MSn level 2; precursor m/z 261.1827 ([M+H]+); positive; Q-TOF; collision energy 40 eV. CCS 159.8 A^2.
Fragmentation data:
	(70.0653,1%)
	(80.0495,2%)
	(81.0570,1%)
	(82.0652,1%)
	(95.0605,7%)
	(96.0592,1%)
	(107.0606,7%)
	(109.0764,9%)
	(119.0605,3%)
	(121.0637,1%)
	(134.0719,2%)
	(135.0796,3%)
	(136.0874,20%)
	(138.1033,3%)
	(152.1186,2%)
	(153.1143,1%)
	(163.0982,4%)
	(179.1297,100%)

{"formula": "C13H20N6", "smiles": "Cc1cnn(CCNc2nc(C)cc(N(C)C)n2)c1"}
